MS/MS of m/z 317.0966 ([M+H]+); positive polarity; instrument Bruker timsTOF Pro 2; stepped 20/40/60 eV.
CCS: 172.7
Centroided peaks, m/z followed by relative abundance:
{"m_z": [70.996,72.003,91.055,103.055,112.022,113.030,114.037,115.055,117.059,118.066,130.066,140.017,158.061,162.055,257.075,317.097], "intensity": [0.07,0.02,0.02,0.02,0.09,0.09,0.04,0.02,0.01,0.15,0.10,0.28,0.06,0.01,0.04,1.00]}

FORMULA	C16H16N2O3S
SMILES	c1ccc2c(c1)N(C(=O)c1sc(C)nc1C)CC2CC(=O)O
NAME	2-[1-(2,4-dimethyl-1,3-thiazole-5-carbonyl)-2,3-dihydro-1H-indol-3-yl]acetic acid
